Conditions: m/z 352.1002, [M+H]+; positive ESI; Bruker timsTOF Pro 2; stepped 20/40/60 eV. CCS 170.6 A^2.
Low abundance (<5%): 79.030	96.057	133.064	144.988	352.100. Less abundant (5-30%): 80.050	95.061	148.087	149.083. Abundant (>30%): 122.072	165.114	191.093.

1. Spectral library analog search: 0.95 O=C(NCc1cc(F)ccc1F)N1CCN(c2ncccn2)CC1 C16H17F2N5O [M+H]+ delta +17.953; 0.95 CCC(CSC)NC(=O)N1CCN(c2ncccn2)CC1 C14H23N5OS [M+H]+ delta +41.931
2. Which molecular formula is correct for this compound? C15H18ClN5OS
3. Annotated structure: O=C(NCCc1ccc(Cl)s1)N1CCN(c2ncccn2)CC1
